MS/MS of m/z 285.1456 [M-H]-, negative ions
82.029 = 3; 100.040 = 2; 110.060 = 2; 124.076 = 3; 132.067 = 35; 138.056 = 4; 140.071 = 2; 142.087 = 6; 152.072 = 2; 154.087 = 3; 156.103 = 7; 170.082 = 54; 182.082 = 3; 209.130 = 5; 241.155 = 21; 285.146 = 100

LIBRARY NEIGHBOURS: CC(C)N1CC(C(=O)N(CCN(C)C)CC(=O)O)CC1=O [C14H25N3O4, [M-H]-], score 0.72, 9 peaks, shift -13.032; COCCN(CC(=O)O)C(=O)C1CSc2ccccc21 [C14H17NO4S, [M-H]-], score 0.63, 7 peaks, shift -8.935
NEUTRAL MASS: 286.1529
CANDIDATE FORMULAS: C13H22N2O5 (0.0 ppm), C11H24F2N2O2S (+0.8 ppm), C19H20F2 (-1.5 ppm), C13H25ClF2O2 (+6.2 ppm), C11H21F3N2O3 (+8.6 ppm); 18 CHNOPSFCl formulas within 10 ppm
FORMULA: C13H22N2O5
NEUTRAL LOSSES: CO2 (carbon dioxide) to 241.155
RDBE: 4
SMILES: COCCC(NC(=O)C1CC(=O)N(C(C)C)C1)C(=O)O
INSTRUMENT: Bruker timsTOF Pro 2
COLLISION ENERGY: 20/40/60 eV combined
CCS: 186.9
